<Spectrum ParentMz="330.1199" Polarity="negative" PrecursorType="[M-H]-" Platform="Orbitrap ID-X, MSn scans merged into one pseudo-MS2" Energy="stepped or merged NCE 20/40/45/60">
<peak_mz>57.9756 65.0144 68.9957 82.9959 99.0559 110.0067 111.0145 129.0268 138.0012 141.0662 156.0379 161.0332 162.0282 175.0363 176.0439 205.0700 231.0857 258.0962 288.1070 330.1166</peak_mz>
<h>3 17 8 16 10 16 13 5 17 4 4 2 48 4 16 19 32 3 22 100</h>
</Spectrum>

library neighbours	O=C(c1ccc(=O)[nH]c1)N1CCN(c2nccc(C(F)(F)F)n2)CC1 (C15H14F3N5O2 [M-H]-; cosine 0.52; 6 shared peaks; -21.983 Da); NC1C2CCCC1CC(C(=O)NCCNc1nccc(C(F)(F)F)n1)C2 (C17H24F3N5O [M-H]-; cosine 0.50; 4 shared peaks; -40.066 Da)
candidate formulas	C17H24Cl2FN (+0.6 ppm), C16H18FN5S (+1.5 ppm), C12H26FNO4S2 (-4.7 ppm), C13H16F3N5O2 (+4.7 ppm); 23 CHNOPSFCl formulas within 5 ppm
formula	C13H16F3N5O2
fragments	68.9957 CF3-, 65.0144 C3HN2-
smiles	CC(=O)NCC(=O)N1CCN(c2cc(C(F)(F)F)ncn2)CC1
